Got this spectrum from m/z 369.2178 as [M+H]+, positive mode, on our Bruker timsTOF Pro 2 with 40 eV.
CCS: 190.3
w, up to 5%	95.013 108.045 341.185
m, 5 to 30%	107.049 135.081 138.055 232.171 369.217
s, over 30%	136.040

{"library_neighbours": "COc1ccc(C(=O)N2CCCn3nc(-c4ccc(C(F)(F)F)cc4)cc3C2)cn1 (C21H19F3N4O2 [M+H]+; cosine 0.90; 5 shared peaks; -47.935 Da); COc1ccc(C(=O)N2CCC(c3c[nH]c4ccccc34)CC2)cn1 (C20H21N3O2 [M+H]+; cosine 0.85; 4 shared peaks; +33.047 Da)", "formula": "C22H28N2O3", "diagnostic_ions": "107.049 = hydroxybenzyl", "smiles": "CCOc1ccc(CCC2CCN(C(=O)c3ccc(=O)n(C)c3)CC2)cc1"}
